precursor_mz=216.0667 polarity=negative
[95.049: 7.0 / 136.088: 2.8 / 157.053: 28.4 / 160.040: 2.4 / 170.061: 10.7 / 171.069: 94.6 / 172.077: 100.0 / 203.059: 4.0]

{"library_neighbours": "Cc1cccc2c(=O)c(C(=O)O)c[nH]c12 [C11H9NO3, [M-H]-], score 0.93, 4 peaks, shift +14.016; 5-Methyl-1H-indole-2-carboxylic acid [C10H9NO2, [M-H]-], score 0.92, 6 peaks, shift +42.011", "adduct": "[M-H]-", "formula": "C12H11NO3", "fragments": "172.077 C11H10NO-; 171.069 C11H9NO-; 157.053 C10H7NO-", "smiles": "Cc1cc(C)c2[nH]cc(C(=O)O)c(=O)c2c1", "instrument": "Orbitrap ID-X", "collision_energy": "NCE 60"}
